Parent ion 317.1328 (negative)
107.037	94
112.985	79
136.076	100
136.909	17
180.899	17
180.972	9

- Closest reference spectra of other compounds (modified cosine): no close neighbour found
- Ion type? [M-H]-
- Formulas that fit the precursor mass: C17H22N2O2S (-0.4 ppm), C17H19F5 (-1.9 ppm), C13H25ClF2O4 (-2.7 ppm), C14H20F2N2O4 (+3.0 ppm), C10H19FN8OS (+4.5 ppm); 23 CHNOPSFCl formulas within 5 ppm
- Provide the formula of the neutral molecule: C17H22N2O2S
- Which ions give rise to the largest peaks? 107.037 C6H5NO-
- Please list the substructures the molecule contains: urea, benzene ring, thiophene
- Output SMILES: CCOc1ccc(NC(=O)NCC(C)(C)c2ccsc2)cc1
- MS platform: Orbitrap ID-X
- Which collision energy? NCE 20
